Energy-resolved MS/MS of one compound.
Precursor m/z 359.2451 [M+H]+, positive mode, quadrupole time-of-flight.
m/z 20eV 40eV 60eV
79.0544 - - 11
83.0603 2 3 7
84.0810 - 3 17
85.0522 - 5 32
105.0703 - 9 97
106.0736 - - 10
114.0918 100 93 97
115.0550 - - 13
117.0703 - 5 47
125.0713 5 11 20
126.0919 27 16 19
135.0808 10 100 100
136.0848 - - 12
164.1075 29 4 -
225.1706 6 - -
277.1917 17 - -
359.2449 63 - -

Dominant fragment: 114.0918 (C6H12NO+) at low energy, 135.0808 (C9H11O+) at high energy.
Question: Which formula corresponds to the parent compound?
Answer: C20H30N4O2
Question: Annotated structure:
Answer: CCN1CCOC(CNC(C)c2cccc(CO)c2)C1c1nccn1C
